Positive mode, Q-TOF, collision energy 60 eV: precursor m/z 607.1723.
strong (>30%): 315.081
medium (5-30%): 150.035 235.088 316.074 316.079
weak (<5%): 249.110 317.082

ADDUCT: [2M+Na]+
NEUTRAL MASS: 292.0915
FORMULA: C11H20N2O3S2
FRAGMENTS: 235.088 C10H16N2NaOS+; 150.035 C6H9NNaS+
SMILES: CS(=O)(=O)C1CCN(C(=O)NCC2CCCS2)C1
